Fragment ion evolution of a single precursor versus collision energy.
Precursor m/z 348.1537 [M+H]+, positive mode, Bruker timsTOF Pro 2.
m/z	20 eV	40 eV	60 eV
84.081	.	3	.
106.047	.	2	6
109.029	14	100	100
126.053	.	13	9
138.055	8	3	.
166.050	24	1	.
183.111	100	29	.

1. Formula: C15H20F3N3O3
2. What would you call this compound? 2-methyl-N-{2-[3-methyl-4-(2,2,2-trifluoroethyl)piperazin-1-yl]-2-oxoethyl}furan-3-carboxamide
3. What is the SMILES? Cc1occc1C(=O)NCC(=O)N1CCN(CC(F)(F)F)C(C)C1
